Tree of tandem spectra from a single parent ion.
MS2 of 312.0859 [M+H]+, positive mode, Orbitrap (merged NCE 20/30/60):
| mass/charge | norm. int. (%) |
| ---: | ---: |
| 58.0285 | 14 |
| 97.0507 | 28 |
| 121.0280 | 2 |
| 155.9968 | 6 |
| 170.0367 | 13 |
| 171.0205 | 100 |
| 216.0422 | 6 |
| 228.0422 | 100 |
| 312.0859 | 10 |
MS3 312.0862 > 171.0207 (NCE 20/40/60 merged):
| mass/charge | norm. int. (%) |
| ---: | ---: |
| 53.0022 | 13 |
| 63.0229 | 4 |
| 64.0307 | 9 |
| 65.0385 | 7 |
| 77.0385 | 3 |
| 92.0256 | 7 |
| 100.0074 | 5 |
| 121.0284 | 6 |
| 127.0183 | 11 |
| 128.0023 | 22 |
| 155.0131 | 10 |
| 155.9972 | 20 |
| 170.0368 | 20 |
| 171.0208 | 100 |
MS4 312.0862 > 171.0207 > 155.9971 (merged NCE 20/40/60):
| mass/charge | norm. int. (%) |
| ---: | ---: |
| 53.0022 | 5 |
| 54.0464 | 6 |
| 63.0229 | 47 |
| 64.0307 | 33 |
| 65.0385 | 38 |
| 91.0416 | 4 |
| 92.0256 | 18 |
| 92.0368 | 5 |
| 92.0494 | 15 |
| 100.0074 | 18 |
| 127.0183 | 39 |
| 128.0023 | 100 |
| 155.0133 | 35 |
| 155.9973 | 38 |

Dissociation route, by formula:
C12H15ClN5O3+ -(C4H7N5O)-> C8H8ClO2+ -(CH3)-> C7H5ClO2+
Formula	C12H14ClN5O3
Smiles	COc1cc(CNc2ncn[nH]2)cc(Cl)c1OCC(N)=O
